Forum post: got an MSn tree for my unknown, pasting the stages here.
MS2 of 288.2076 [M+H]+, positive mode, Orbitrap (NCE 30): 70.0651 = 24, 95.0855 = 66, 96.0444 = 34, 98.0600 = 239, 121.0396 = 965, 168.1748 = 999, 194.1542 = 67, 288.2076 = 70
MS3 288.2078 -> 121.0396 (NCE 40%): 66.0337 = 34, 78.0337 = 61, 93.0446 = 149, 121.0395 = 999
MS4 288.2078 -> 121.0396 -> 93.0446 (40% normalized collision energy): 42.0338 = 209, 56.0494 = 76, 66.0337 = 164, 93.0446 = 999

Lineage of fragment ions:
C17H26N3O+ -(C11H21N)-> C6H5N2O+ -(CO)-> C5H5N2+
- what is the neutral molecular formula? C17H25N3O
- Give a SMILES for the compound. O=C(Nc1ccncc1)N1CCCC1CC1CCCCC1
